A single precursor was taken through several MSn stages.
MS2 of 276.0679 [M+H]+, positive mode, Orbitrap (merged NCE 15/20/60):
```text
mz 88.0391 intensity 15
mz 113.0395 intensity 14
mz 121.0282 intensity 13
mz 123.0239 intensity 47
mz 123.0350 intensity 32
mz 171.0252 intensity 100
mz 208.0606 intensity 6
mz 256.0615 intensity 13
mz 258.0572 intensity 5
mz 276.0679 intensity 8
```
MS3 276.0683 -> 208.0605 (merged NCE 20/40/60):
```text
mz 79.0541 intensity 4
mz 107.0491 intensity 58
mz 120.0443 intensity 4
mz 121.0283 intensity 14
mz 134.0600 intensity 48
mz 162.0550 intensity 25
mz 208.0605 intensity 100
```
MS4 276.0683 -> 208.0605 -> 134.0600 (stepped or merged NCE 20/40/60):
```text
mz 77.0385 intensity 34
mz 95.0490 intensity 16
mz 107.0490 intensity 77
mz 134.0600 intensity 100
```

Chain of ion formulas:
C11H12F2NO5+ -(CH2F2O)-> C10H10NO4+ -(C2H2O3)-> C8H8NO+
formula	C11H11F2NO5
smiles	O=C(NC(CO)C(=O)O)c1ccccc1OC(F)F
